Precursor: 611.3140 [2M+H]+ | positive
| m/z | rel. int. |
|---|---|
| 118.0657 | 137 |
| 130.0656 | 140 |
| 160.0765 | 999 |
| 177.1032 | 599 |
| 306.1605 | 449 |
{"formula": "C19H19N3O", "smiles": "CC(NCC1CC(=O)Nc2ccccc21)c1cccc(C#N)c1", "name": "3-(1-{[(2-oxo-1,2,3,4-tetrahydroquinolin-4-yl)methyl]amino}ethyl)benzonitrile", "instrument": "Bruker timsTOF Pro 2", "collision_energy": "40 eV", "ccs": "245.9"}
